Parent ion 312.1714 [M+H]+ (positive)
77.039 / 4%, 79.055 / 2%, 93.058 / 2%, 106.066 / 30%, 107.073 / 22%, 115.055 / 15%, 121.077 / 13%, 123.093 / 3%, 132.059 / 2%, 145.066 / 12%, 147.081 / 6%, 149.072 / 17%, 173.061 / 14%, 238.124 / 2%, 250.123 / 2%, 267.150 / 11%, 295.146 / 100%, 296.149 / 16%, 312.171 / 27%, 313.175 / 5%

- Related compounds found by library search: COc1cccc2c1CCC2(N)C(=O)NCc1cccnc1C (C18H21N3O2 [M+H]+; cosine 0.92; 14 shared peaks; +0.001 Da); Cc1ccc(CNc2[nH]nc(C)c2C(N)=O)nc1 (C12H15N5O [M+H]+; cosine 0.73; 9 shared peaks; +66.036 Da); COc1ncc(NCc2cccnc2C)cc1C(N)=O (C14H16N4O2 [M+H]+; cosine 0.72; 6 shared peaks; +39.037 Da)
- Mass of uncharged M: 311.1634
- Assigned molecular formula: C18H21N3O2
- Composition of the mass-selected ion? C18H22N3O2+
- Exercise: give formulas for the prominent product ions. 295.146 C18H19N2O2+, 173.061 C11H9O2+, 149.072 C8H9N2O+, 145.066 C10H9O+, 121.077 C7H9N2+, 115.055 C9H7+, 107.073 C7H9N+, 106.066 C7H8N+
- Functional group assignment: amide, methoxy, primary amine, benzene ring, pyridine
- Best-matching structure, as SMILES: C(NC(=O)C1(N)CCc2c(OC)cccc21)c1ccc(C)nc1
- Instrument: Bruker timsTOF Pro 2
- Energy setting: stepped 20/40/60 eV
- Collision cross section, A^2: 174.5
